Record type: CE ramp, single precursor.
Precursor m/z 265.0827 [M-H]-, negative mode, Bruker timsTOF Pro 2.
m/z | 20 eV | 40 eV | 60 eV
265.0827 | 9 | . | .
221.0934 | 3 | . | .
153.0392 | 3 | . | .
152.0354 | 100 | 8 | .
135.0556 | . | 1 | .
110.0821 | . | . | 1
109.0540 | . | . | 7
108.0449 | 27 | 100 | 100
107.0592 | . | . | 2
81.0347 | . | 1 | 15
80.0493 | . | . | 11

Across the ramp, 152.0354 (C7H6NO3-) is the base peak at the low end and 108.0449 (C6H6NO-) at the high end.
1. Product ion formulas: 152.0354 C7H6NO3-, 108.0449 C6H6NO-, 81.0347 C5H5O-, 80.0493 C5H6N-
2. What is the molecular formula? C12H14N2O5
3. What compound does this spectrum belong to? 4-(2-cyclopropyl-1,3-oxazole-4-carbonyl)morpholine-3-carboxylic acid
4. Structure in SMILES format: O=C(O)C1COCCN1C(=O)c1coc(C2CC2)n1
